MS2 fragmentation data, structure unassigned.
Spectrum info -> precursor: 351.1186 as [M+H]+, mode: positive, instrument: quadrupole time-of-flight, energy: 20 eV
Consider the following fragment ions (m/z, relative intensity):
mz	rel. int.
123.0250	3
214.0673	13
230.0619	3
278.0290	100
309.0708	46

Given [M+H]+, one obtains M = 351.1186 - 1.0073 = 350.1113 Da.
103 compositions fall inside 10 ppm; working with C17H19FN2O3S (+3.7 ppm; RDBE 9).
Assign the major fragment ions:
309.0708 C14H14FN2O3S+, loss of propene (C3H6)
278.0290 C13H9FNO3S+, loss of C4H11N
214.0673 C13H9FNO+, loss of C4H11NO2S
123.0250 C7H4FO+, loss of C10H16N2O2S
Q: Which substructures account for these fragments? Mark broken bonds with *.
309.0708 *N(C)S(=O)(=O)c1ccc(NC(=O)c2ccccc2F)cc1
278.0290 *S(=O)(=O)c1ccc(NC(=O)c2ccccc2F)cc1
214.0673 *c1ccc(NC(=O)c2ccccc2F)cc1
123.0250 *C(=O)c1ccccc1F
Spectrum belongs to 2-fluoro-N-{4-[methyl(propan-2-yl)sulfamoyl]phenyl}benzamide (C17H19FN2O3S); structure given as c1cccc(C(=O)Nc2ccc(S(=O)(=O)N(C)C(C)C)cc2)c1F.
